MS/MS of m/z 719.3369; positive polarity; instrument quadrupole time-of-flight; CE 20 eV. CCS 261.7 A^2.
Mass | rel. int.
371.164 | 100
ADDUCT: [2M+Na]+
NEUTRAL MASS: 348.1732
FORMULA: C16H24N6OS
